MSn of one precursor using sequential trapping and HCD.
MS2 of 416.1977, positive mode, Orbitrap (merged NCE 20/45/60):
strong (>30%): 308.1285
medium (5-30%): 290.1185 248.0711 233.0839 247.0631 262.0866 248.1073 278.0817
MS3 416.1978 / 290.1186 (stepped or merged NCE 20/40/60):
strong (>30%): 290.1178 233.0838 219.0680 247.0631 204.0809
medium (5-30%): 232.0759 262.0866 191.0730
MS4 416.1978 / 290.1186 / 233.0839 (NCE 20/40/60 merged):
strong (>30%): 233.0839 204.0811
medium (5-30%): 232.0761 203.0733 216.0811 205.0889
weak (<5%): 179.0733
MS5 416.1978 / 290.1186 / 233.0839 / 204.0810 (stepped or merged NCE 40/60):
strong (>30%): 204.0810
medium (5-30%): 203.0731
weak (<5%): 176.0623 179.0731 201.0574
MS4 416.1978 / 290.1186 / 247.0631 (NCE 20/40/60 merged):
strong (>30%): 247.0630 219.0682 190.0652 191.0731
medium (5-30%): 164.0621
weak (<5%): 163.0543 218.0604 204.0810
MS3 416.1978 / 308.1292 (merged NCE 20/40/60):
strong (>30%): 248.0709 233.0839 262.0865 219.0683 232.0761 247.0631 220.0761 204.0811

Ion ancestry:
C25H26N3O3+, minus C6H10N2O gives C19H16NO2+, minus C3H5O gives C16H11NO+, minus CHO gives C15H10N+
C25H26N3O3+, minus C6H10N2O gives C19H16NO2+, minus C3H7 gives C16H9NO2+
C25H26N3O3+, minus C6H8N2 gives C19H18NO3+
ADDUCT	[M+H]+
FORMULA	C25H25N3O3
SMILES	CCOc1cc(C(Nc2cc(C)ccn2)c2ccc3cccnc3c2O)ccc1OC
